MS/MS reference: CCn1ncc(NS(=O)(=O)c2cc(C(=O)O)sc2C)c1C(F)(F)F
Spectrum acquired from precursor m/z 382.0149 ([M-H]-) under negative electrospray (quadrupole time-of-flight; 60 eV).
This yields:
Product m/z & rel. int. & ion \\
81.977 & 3 &  \\
91.030 & 22 & C5H3N2- \\
96.004 & 41 &  \\
97.012 & 100 & C5H5S- \\
111.035 & 5 &  \\
127.031 & 9 &  \\
141.001 & 4 & C6H5O2S- \\
149.021 & 12 &  \\
152.027 & 3 &  \\
160.974 & 17 & C5H5O2S2- \\
175.999 & 6 &  \\
176.992 & 6 &  \\
183.998 & 11 &  \\
186.013 & 4 &  \\
187.036 & 2 &  \\
204.004 & 72 &  \\
205.011 & 46 &  \\
225.017 & 2 &  \\
244.016 & 5 &  \\
